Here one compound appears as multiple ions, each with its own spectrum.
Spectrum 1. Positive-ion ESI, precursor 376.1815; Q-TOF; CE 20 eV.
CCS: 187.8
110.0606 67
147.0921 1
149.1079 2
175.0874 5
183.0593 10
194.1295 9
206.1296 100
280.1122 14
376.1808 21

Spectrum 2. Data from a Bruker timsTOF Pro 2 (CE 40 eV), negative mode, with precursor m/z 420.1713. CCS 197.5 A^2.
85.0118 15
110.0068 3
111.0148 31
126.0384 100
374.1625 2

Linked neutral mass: 375.1742 from 376.1815 as [M+H]+, 375.1731 from 420.1713 as [M+HCOO]-
{"formula": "C18H25N5O2S", "fragments": "from the [M+H]+ precursor, 280.1122 C13H18N3O2S+; 206.1296 C11H16N3O+; 194.1295 C10H16N3O+; 183.0593 C8H11N2OS+; 110.0606 C6H8NO+", "smiles": "Cn1ncc(C2C(CNC(=O)Cc3sc(C)nc3C)CC(=O)N2C)c1C"}
